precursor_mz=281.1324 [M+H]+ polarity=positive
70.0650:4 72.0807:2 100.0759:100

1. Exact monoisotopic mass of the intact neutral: 280.1245
2. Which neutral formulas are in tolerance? C14H20N2O2S (+2.1 ppm), C19H17FO (-4.4 ppm), C9H21ClN6S (+5.1 ppm), C10H20N2O7 (-6.9 ppm); 23 CHNOPSFCl formulas within 10 ppm
3. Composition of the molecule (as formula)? C14H20N2O2S
4. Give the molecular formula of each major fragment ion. 100.0759 C5H10NO+; 70.0650 C4H8N+
5. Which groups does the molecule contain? amide, tertiary amine, morpholine, pyrrolidine, thiophene
6. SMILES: O=C(CN1CCOCC1)N1CCCC1c1cccs1
7. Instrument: Bruker timsTOF Pro 2
8. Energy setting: 40 eV
9. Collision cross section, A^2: 162.0
